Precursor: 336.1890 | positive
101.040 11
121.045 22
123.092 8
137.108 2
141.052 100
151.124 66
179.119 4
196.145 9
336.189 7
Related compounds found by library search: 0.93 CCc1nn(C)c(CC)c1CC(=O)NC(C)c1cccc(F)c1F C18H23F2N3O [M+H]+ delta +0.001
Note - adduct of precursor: [M+H]+
Which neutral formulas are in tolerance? C13H29N5OS2 (+1.1 ppm), C18H23F2N3O (+2.4 ppm), C8H21F4N9O (+3.6 ppm), C10H22FN9O3 (-3.7 ppm), C18H26FN3S (-4.2 ppm); 25 CHNOPSFCl formulas within 10 ppm
Based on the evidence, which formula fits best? C18H23F2N3O
Peak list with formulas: 196.145 C10H18N3O+, 179.119 C10H15N2O+, 141.052 C8H7F2+
Structure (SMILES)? CCc1nn(C)c(CC)c1CC(=O)NC(C)c1ccc(F)cc1F
Name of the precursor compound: 2-(3,5-diethyl-1-methyl-1H-pyrazol-4-yl)-N-[1-(2,4-difluorophenyl)ethyl]acetamide
MS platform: Bruker timsTOF Pro 2
Collision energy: 40 eV
CCS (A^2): 183.5
